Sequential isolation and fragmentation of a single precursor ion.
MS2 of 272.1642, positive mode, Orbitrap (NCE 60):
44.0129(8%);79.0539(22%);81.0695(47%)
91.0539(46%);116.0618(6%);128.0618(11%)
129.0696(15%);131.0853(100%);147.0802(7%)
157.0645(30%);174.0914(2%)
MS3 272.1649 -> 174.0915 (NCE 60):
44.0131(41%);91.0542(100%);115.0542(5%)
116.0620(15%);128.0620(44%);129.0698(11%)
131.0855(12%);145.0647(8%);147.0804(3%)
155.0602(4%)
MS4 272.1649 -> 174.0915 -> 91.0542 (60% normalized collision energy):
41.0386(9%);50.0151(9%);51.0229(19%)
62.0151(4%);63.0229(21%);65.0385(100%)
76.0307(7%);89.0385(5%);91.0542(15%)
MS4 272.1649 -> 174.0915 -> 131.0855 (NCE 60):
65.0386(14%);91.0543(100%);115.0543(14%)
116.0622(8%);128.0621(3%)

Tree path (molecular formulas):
C17H22NO2+ -(C6H10O)-> C11H12NO+ -(C4H5NO)-> C7H7+
C17H22NO2+ -(C6H10O)-> C11H12NO+ -(CHNO)-> C10H11+
Question: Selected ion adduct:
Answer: [M+H]+
Question: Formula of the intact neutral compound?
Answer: C17H21NO2
Question: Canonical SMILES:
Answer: O=C(NC1CCC(O)CC1)c1ccc2c(c1)CCC=C2
